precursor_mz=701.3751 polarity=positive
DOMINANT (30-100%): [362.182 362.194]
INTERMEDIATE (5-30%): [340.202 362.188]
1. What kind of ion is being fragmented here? [2M+Na]+
2. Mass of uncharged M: 339.1947
3. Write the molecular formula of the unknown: C20H25N3O2
4. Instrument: Bruker timsTOF Pro 2
5. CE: 40 eV
